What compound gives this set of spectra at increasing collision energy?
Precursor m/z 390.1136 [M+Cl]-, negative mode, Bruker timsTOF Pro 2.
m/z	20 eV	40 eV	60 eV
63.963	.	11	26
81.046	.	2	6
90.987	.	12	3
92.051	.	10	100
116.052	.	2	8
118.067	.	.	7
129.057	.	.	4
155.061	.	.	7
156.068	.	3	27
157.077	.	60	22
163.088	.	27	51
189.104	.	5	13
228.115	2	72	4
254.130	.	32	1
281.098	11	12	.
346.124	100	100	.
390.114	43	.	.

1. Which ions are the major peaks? 92.051 C6H6N-
2. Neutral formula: C18H18FN5O2
3. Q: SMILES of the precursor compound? COc1cc(Cc2cnc(N)nc2N)ccc1OCc1ccncc1F
